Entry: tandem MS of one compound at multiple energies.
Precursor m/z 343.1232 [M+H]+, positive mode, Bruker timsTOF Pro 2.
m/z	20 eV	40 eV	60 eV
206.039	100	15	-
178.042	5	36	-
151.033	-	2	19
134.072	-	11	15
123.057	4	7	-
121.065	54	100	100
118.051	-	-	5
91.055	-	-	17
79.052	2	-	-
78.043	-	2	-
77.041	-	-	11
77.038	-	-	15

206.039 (C9H8N3OS+) is most intense at low collision energy but is overtaken by 121.065 (C8H9O+) at high collision energy.
FRAGMENTS: 206.039 C9H8N3OS+; 178.042 C8H8N3S+; 151.033 C7H7N2S+; 134.072 C7H8N3+; 121.065 C8H9O+; 91.055 C7H7+; 77.038 C6H5+
FORMULA: C17H18N4O2S
SMILES: COc1ccc(CNC(=O)CSc2nnc(C)c(C)c2C#N)cc1
